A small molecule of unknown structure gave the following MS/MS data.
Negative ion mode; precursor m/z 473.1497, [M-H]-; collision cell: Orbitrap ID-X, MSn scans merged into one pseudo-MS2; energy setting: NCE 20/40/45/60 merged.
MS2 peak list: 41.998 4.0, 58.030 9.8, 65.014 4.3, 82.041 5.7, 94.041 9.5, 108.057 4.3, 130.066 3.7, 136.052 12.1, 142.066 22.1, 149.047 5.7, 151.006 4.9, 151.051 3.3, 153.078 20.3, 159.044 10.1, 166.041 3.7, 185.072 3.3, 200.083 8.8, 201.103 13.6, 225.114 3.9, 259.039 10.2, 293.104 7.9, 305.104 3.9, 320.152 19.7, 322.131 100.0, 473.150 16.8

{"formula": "C25H23ClN6O2", "smiles": "O=C(CCCc1nnc2c(=O)n(-c3ccc(Cl)cc3)ccn12)NCCc1c[nH]c2ccccc12", "name": "4-[7-(4-CHLOROPHENYL)-8-OXO-7H,8H-[1,2,4]TRIAZOLO[4,3-A]PYRAZIN-3-YL]-N-[2-(1H-INDOL-3-YL)ETHYL]BUTANAMIDE"}
